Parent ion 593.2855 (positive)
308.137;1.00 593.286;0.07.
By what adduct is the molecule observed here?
[2M+Na]+
Give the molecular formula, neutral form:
C16H19N3O2
Give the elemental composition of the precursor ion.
C32H38N6NaO4+
What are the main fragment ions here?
308.137 C16H19N3NaO2+
Instrument:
Bruker timsTOF Pro 2
Which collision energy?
20/40/60 eV combined
Collision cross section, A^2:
256.5
